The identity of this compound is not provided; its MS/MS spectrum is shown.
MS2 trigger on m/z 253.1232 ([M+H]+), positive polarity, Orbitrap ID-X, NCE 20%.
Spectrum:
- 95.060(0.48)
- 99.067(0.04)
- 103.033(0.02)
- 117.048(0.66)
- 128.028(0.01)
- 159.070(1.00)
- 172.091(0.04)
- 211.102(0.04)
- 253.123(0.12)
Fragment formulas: 211.102 C9H15N4S+, 172.091 C7H14N3S+, 159.070 C5H11N4S+, 117.048 C4H9N2S+, 99.067 C3H7N4+, 95.060 C5H7N2+
m/z 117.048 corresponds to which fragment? C4H9N2S+
Single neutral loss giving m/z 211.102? CH2N2
Formula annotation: C10H16N6S
Superclass/class: Azoles / Imidazoles
Give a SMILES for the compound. C(SCCNC(=NC)NC#N)c1nc[nH]c1C
Name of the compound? cimetidine
